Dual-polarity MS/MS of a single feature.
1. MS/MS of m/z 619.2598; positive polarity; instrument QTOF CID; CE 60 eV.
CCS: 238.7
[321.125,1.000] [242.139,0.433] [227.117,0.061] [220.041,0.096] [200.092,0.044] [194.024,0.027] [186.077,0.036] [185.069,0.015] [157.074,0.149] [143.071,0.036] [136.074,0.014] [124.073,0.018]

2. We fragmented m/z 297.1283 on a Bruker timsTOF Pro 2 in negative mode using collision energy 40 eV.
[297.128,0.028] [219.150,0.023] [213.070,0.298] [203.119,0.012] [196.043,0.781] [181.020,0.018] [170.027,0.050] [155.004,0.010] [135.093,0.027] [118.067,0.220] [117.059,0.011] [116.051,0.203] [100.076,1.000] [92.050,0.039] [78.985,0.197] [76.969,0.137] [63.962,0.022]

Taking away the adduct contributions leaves 298.1353 from 619.2598 as [2M+Na]+; 298.1356 from 297.1283 as [M-H]-.
FORMULA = C14H22N2O3S
FRAGMENTS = from the [M-H]- precursor, 213.070 C9H13N2O2S-, 196.043 C9H10NO2S-, 118.067 C8H8N-, 116.051 C8H6N-, 100.076 C5H10NO-
SMILES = CC(C)CC(=O)NC(C)c1ccccc1NS(C)(=O)=O
NAME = N-[1-(2-methanesulfonamidophenyl)ethyl]-3-methylbutanamide
